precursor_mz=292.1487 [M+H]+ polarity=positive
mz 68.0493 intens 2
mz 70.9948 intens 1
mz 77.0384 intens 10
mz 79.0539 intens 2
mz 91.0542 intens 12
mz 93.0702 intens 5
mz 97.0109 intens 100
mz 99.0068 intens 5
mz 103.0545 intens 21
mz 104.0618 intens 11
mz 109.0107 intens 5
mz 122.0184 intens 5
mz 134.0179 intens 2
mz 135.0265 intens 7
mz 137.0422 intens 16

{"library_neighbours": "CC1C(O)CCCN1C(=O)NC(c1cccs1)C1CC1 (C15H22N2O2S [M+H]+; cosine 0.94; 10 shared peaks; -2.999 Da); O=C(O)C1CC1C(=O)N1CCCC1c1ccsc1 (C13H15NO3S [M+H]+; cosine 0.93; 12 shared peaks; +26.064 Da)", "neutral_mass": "291.1405", "candidate_formulas": "C10H16F3N7 (-1.7 ppm), C15H21N3OS (+3.1 ppm), C14H23ClFNO2 (+4.4 ppm), C9H21ClF3N5 (-8.0 ppm); 21 CHNOPSFCl formulas within 10 ppm", "formula": "C15H21N3OS", "precursor_ion": "C15H22N3OS+", "fragments": "137.0422 C8H9S+; 135.0265 C8H7S+; 122.0184 C7H6S+; 109.0107 C6H5S+; 97.0109 C5H5S+", "groups": "tertiary amine, pyrrolidine, thiophene", "smiles": "CC(C)(C)c1nc(CN2CCCC2c2ccsc2)no1", "instrument": "Bruker timsTOF Pro 2", "collision_energy": "60 eV", "ccs": "171.6"}
